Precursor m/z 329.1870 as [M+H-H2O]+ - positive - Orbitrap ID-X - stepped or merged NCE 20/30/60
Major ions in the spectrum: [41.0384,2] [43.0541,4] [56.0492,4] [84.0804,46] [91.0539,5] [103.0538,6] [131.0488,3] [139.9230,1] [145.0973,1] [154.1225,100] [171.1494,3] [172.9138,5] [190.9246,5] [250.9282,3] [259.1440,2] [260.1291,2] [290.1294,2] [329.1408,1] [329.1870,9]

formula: C19H26N2O4
smiles: CC(C)C(=O)NC1CCCN(C(=O)CCc2ccccc2C(=O)O)C1
